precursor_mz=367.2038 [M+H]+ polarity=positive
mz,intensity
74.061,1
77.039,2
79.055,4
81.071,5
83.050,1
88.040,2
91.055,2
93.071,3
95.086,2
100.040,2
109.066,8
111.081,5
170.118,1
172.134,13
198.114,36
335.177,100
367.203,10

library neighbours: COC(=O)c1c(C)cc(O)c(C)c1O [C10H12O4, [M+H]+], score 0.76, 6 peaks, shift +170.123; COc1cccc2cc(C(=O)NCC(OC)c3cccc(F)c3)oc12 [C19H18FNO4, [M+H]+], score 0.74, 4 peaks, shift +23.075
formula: C19H27FN2O4
precursor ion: C19H28FN2O4+
fragments: 335.177 C18H24FN2O3+, 172.134 C9H18NO2+, 111.081 C7H11O+
rdbe: 7
groups: methoxy; urea; benzene ring; aryl fluoride
smiles: COC(CNC(=O)N1CCOCC2(CCOCC2)C1)c1ccc(F)cc1
instrument: Bruker timsTOF Pro 2
collision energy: 20/40/60 eV combined
ccs: 181.4
